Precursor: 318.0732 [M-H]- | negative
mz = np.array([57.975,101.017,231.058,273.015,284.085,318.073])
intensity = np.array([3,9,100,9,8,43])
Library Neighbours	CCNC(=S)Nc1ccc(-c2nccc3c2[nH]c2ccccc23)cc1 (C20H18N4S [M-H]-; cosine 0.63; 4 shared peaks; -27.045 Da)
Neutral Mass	319.0813
Candidate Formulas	C23H10FN (+2.3 ppm), C15H17N3OS2 (-2.6 ppm), C7H10F5N7O2 (-3.6 ppm), C9H13F4N3O5 (+4.2 ppm); 33 CHNOPSFCl formulas within 5 ppm
Formula	C15H17N3OS2
Neutral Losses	C2H7N (dimethylamine or ethylamine) to 273.015
Smiles	CCNC(=S)NNC(=O)c1csc(C)c1-c1ccccc1
Instrument	Orbitrap ID-X
Collision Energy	NCE 20
